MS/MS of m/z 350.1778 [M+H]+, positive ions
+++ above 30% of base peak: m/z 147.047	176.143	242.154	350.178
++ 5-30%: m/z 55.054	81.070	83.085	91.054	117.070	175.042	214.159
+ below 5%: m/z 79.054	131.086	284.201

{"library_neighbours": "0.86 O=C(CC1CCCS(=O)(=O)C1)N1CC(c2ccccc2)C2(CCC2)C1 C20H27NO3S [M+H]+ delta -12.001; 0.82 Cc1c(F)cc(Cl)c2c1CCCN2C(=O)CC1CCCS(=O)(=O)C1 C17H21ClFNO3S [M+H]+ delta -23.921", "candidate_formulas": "C11H23N7O6 (-1.3 ppm), C19H27NO3S (-1.8 ppm), C14H27F4NO2S (+1.9 ppm), C19H25ClFN3 (-4.5 ppm), C19H24FNO4 (+4.5 ppm); 19 CHNOPSFCl formulas within 5 ppm", "formula": "C19H27NO3S", "fragments": "242.154 C16H20NO+, 176.143 C12H18N+, 147.047 C6H11O2S+", "rdbe": "7", "smiles": "O=C(CC1CCCS(=O)(=O)C1)N1CCC(Cc2ccccc2)CC1", "name": "3-[2-(4-benzylpiperidin-1-yl)-2-oxoethyl]-1lambda6-thiane-1,1-dione", "instrument": "Orbitrap ID-X", "collision_energy": "merged NCE 20/45/60"}
